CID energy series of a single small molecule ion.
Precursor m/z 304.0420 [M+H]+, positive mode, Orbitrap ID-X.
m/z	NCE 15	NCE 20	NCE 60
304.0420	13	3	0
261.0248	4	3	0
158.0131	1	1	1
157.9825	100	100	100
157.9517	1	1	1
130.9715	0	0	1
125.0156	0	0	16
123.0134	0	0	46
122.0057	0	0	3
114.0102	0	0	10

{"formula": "C13H10ClN5S", "smiles": "Nc1ccc(Sc2nnnn2-c2ccccc2)c(Cl)c1"}
